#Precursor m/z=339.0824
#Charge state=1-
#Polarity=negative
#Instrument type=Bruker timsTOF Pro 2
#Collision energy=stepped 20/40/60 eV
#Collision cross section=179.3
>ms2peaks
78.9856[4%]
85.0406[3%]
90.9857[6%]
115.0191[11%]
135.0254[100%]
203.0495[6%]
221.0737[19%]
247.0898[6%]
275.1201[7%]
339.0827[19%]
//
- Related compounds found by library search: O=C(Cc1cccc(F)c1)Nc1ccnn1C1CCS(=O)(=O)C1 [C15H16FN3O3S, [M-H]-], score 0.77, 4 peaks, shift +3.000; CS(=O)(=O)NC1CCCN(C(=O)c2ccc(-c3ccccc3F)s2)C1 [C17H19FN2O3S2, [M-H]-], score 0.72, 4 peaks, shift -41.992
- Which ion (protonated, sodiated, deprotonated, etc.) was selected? [M-H]-
- Formula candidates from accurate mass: C15H17FN2O4S (+1.1 ppm), C7H17Cl2F3N8 (-2.5 ppm), C11H16F3N4O3P (-4.5 ppm), C15H20N2O3S2 (-5.5 ppm), C14H20F3O2PS (+6.8 ppm); 95 CHNOPSFCl formulas within 10 ppm
- Formula: C15H17FN2O4S
- Annotation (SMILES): O=C(NCCN1CCS(=O)(=O)CC1)c1cc2cc(F)ccc2o1
- So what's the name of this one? N-[2-(1,1-dioxo-1lambda6-thiomorpholin-4-yl)ethyl]-5-fluoro-1-benzofuran-2-carboxamide
